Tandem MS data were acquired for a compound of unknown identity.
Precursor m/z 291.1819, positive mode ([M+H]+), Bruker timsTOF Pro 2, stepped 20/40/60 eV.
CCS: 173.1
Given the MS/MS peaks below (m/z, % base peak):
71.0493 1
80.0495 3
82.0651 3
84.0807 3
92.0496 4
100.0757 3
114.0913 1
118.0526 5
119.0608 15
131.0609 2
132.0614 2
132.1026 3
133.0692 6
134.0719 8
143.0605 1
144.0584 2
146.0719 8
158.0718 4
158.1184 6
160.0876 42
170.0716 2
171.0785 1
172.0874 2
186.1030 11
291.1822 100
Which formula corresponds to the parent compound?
C15H22N4O2
Tentative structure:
C(OC)C(O)CN1CCN(c2nc3ccccc3[nH]2)CC1
